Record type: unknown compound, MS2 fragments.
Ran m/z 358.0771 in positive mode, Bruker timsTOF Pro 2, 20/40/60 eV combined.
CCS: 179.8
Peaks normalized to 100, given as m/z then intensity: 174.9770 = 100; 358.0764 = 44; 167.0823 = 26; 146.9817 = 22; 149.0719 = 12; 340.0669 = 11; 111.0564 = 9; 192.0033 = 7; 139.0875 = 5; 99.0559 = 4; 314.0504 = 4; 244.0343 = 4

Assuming [M+H]+, subtracting the adduct gives 358.0771 - 1.0073 = 357.0698 Da for the neutral.
Searched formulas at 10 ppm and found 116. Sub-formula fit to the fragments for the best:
C10H12ClN9O4 -0.7 ppm, 100%
C11H15F3N3O5P -0.9 ppm, 100%
C15H14ClF2N3O3 +1.8 ppm, 100%
C14H14F2N3O4P +2.3 ppm, 100%
Tie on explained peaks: C15H14ClF2N3O3 vs C10H12ClN9O4. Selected C15H14ClF2N3O3 at +1.8 ppm, RDBE 9.
Fragment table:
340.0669 C15H13ClF2N3O2+, loss of water (H2O)
314.0504 C13H11ClF2N3O2+, loss of C2H4O
244.0343 C11H9ClF2NO+, loss of C4H6N2O2
192.0033 C7H5ClF2NO+, loss of C8H10N2O2
174.9770 C7H2ClF2O+, loss of C8H13N3O2
146.9817 C6H2ClF2+, loss of C9H13N3O3
99.0559 C4H7N2O+, loss of C11H8ClF2NO2
Give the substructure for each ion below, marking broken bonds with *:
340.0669 *CC(NC(=O)c1cc(F)c(Cl)cc1F)C(C*)Oc1cnn(C)c1
314.0504 *C(NC(=O)c1cc(F)c(Cl)cc1F)C(*)Oc1cnn(C)c1
192.0033 *NC(=O)c1cc(F)c(Cl)cc1F
174.9770 *C(=O)c1cc(F)c(Cl)cc1F
The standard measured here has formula C15H14ClF2N3O3 and structure Cn1cc(OC2COCC2NC(=O)c2cc(F)c(Cl)cc2F)cn1.
